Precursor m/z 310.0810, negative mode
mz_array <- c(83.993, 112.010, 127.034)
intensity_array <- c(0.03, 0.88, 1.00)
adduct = [M-H]-
formula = C12H17N5OS2
fragments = 127.034 C5H7N2S-; 112.010 C4H4N2S-; 83.993 C3H2NS-
rdbe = 7
smiles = CN(Cc1cscn1)C(=O)Nc1nnc(C(C)(C)C)s1
instrument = Bruker timsTOF Pro 2
collision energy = 60 eV
ccs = 178.2
